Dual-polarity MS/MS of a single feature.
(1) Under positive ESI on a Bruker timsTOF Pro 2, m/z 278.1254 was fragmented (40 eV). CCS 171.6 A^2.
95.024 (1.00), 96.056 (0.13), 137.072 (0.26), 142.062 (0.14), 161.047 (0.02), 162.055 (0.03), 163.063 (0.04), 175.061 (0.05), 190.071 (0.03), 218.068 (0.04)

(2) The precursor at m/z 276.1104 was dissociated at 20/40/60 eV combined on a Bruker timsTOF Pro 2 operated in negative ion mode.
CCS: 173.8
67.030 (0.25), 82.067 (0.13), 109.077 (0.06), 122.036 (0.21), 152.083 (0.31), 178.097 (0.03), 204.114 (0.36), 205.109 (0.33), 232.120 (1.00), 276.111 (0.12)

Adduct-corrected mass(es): 277.1181 from 278.1254 as [M+H]+; 277.1177 from 276.1104 as [M-H]-.
{"formula": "C12H15N5O3", "fragments": "from the [M+H]+ precursor, 175.061 C8H7N4O+, 142.062 C5H8N3O2+, 137.072 C7H9N2O+, 96.056 C4H6N3+, 95.024 C4H3N2O+", "smiles": "CCCn1nccc1C(=O)Nc1cnn(CC(=O)O)c1"}
